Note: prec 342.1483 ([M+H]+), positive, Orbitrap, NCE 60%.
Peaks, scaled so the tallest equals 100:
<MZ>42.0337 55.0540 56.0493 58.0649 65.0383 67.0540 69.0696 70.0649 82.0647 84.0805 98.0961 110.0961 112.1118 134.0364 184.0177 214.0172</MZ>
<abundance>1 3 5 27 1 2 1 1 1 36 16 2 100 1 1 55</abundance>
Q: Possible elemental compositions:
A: C15H23N3O4S (+0.3 ppm), C10H24ClN7O2S (+2.8 ppm), C12H21F2N3O6 (+3.5 ppm), C16H24FN3S2 (+4.3 ppm); 28 CHNOPSFCl formulas within 5 ppm
Q: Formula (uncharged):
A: C15H23N3O4S
Q: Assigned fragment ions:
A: 214.0172 C8H8NO4S+; 112.1118 C7H14N+; 98.0961 C6H12N+; 84.0805 C5H10N+; 58.0649 C3H8N+; 56.0493 C3H6N+
Q: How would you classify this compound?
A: Benzenesulfonamides
Q: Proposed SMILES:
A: CCN1CCCC1CNC(=O)c1cc(S(N)(=O)=O)ccc1OC
Q: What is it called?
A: Levosulpiride
